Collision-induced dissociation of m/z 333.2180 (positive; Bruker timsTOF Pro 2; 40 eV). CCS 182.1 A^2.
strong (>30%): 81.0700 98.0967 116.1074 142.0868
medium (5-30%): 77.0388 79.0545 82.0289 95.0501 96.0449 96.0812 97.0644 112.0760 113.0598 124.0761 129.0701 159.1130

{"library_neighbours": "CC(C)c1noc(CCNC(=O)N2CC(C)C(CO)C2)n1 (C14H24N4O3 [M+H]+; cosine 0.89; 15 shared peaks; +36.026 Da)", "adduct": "[M+H]+", "candidate_formulas": "C19H28N2O3 (+2.2 ppm), C19H28F4 (-6.0 ppm), C14H28F4N2O2 (+6.1 ppm), C19H31ClF2 (+7.5 ppm); 19 CHNOPSFCl formulas within 10 ppm", "formula": "C19H28N2O3", "groups": "alcohol, urea, benzene ring, pyrrolidine", "smiles": "CC1CN(C(=O)NCC2(c3ccccc3)CCOCC2)CC1CO"}
